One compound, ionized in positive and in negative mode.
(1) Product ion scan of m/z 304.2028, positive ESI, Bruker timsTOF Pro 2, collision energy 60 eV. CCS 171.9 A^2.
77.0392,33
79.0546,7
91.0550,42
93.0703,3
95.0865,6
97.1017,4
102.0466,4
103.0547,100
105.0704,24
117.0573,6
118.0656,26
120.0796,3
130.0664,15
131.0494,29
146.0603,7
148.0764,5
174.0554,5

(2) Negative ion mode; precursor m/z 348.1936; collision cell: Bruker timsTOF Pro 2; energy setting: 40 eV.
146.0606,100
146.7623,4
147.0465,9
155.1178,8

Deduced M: 303.1955 from 304.2028 as [M+H]+, 303.1954 from 348.1936 as [M+HCOO]-.
Elemental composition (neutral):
C17H25N3O2
Exercise: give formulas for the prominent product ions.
from the [M+H]+ precursor, 131.0494 C9H7O+, 118.0656 C8H8N+, 103.0547 C8H7+, 91.0550 C7H7+, 77.0392 C6H5+
Annotated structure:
NC(=O)c1cccc(CCNC(=O)NCCC2CCCC2)c1
